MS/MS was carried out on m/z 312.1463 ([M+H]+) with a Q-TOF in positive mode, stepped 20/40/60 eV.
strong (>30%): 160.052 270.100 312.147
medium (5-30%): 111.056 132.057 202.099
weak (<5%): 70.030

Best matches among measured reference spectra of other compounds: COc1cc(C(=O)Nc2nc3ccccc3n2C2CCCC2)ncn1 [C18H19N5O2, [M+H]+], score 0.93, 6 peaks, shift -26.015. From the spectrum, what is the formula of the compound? C16H17N5O2. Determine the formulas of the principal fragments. 270.100 C13H12N5O2+; 202.099 C11H12N3O+; 160.052 C8H6N3O+; 132.057 C7H6N3+; 111.056 C5H7N2O+. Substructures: amide, methoxy, benzene ring, imidazole, pyrimidine. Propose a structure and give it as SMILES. C(=O)(Nc1nc2ccccc2n1C(C)C)c1cc(OC)ncn1.
